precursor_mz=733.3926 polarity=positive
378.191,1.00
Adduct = [2M+Na]+
Formula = C19H25N5O2
Precursor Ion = C38H50N10NaO4+
Instrument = Bruker timsTOF Pro 2
Collision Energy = 20/40/60 eV combined
Ccs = 271.1
